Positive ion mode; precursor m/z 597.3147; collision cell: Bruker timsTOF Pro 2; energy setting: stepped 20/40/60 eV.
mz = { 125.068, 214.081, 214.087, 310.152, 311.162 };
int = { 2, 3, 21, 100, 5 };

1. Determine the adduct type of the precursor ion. [2M+Na]+
2. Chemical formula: C16H21N3O2
3. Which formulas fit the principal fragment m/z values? 310.152 C16H21N3NaO2+
4. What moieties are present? amide, benzene ring, pyrazole
5. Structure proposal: CCOc1ccc(NC(=O)CCn2nc(C)cc2C)cc1
6. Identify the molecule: 3-(3,5-dimethyl-1H-pyrazol-1-yl)-N-(4-ethoxyphenyl)propanamide
